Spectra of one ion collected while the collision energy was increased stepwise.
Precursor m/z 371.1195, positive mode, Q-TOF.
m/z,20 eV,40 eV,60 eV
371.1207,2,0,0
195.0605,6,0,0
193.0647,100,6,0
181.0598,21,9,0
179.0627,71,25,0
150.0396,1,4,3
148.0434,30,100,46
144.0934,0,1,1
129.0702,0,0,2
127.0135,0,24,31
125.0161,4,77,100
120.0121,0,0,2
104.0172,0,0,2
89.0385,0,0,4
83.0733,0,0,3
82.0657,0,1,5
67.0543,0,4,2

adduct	[M+H]+
fragments	179.0627 C11H12Cl+, 148.0434 C5H10NO2S+
formula	C17H23ClN2O3S
smiles	O=C(CN1CCS(=O)(=O)CC1)NC1(c2cccc(Cl)c2)CCCC1
